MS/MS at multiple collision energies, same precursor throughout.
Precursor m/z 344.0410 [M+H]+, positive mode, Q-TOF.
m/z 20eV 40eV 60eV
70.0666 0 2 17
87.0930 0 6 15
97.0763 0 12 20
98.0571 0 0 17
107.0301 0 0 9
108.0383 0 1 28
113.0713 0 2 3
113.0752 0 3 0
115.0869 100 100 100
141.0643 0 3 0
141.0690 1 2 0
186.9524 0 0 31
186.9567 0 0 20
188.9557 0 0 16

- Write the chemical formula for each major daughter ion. 186.9567 C7H5BrF+; 115.0869 C5H11N2O+; 108.0383 C7H5F+; 97.0763 C5H9N2+; 87.0930 C4H11N2+; 70.0666 C4H8N+
- Which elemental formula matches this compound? C13H15BrFN3O2
- SMILES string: Brc1cc(F)cc(CNC(=O)NC2CCN(C)C2=O)c1
